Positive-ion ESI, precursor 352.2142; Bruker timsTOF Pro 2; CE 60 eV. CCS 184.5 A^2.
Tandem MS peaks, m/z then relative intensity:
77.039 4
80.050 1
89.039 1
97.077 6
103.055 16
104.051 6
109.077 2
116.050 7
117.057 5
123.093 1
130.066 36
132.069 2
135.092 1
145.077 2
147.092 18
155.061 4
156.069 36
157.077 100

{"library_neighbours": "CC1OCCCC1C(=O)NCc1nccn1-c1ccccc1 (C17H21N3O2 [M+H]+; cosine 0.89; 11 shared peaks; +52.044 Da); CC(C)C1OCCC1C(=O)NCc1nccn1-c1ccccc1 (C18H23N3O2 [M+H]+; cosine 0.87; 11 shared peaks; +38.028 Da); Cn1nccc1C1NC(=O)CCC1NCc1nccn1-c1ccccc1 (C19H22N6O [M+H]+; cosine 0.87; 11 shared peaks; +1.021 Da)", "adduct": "[M+H]+", "formula": "C20H25N5O", "rdbe": "11", "groups": "methoxy, tertiary amine, benzene ring, pyrrolidine, imidazole", "smiles": "c1ccccc1-n1ccnc1CN1CC(OC)CC1c1nc(C)c(C)[nH]1", "name": "2-[(2S,4R)-4-methoxy-1-[(1-phenyl-1H-imidazol-2-yl)methyl]pyrrolidin-2-yl]-4,5-dimethyl-1H-imidazole"}
